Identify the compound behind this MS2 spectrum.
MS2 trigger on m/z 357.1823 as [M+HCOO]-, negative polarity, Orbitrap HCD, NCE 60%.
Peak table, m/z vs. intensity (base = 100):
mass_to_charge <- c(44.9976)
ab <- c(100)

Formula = C19H24N2O2
Name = N-(CYCLOHEXYLMETHYL)-3-(3-PHENYL-1,2-OXAZOL-4-YL)PROPANAMIDE
Smiles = O=C(CCc1conc1-c1ccccc1)NCC1CCCCC1
